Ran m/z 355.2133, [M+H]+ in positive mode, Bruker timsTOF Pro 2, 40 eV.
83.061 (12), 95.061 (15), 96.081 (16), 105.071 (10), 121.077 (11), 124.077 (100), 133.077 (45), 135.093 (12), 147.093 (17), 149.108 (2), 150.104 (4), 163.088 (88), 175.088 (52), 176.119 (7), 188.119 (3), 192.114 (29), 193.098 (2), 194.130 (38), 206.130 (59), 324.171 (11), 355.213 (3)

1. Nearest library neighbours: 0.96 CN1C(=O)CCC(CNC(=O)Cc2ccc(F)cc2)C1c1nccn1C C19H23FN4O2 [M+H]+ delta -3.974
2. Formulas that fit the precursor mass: C20H26N4O2 (+1.3 ppm), C15H27ClN8 (+3.7 ppm), C17H32F2O3S (+5.6 ppm); 39 CHNOPSFCl formulas within 10 ppm
3. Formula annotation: C20H26N4O2
4. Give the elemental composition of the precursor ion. C20H27N4O2+
5. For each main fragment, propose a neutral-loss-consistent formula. 206.130 C11H16N3O+; 194.130 C10H16N3O+; 192.114 C10H14N3O+; 175.088 C10H11N2O+; 163.088 C9H11N2O+; 147.093 C9H11N2+; 133.077 C8H9N2+; 124.077 C7H10NO+
6. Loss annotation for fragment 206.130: C9H11NO
7. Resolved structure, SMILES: Cc1ccccc1CC(=O)NCC1CCC(=O)N(C)C1c1nccn1C
